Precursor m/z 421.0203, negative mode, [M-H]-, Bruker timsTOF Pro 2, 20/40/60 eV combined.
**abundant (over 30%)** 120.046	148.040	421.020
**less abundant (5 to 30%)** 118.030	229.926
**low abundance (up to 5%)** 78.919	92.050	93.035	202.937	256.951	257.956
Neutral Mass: 422.0277
Precursor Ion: C18H15BrFN2O4-
Fragments: 229.926 C7H2BrFNO2-; 148.040 C8H6NO2-; 120.046 C7H6NO-
Diagnostic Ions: 78.919 = bromide
Formula: C18H16BrFN2O4
Groups: amide; lactam; methoxy; benzene ring; aryl fluoride; aryl bromide
Smiles: COc1c(Br)cc(F)cc1NC(=O)CCN1C(=O)COc2ccccc21
